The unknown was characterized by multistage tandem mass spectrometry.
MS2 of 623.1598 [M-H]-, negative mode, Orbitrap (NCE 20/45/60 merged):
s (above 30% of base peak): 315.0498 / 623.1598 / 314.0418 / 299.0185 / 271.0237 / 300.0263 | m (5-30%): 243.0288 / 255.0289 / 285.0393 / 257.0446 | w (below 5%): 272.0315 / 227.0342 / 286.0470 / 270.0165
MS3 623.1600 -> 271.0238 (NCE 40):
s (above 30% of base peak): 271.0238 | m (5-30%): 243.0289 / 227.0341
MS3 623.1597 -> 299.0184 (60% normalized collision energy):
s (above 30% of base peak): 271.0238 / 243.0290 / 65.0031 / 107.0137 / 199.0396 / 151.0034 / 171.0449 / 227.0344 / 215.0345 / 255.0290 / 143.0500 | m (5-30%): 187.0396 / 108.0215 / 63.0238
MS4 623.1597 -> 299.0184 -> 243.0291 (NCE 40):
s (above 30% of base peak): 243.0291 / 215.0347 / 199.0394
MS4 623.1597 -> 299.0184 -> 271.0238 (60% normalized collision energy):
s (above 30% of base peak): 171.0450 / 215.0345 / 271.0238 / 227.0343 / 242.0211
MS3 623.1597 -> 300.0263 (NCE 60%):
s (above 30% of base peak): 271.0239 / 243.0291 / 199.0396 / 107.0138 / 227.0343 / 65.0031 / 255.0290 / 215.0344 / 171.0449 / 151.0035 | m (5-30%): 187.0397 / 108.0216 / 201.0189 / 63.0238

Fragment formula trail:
C28H31O16- -(C14H24O10)-> C14H7O6-
C28H31O16- -(C13H24O9)-> C15H7O7- -(C2O2)-> C13H7O5-
C28H31O16- -(C13H24O9)-> C15H7O7- -(CO)-> C14H7O6-
C28H31O16- -(C13H23O9)-> C15H8O7-
1. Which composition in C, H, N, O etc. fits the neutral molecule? C28H32O16
2. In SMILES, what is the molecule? COc1cc(-c2oc3cc(O)cc(O)c3c(=O)c2OC2OC(COC3OC(C)C(O)C(O)C3O)C(O)C(O)C2O)ccc1O
3. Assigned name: Narcissoside
